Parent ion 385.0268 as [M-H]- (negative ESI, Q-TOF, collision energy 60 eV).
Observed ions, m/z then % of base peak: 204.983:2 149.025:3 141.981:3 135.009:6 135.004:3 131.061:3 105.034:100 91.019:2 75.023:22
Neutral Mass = 386.0339
Precursor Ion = C15H14ClN2O6S-
Fragments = 135.009 C7H3O3-; 105.034 C7H5O-
Formula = C15H15ClN2O6S
Rdbe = 9
Groups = carboxylic acid; methoxy; sulfonamide; benzene ring; aryl chloride
Smiles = COc1cc(S(=O)(=O)Nc2c(C)noc2C2CC2)c(Cl)cc1C(=O)O
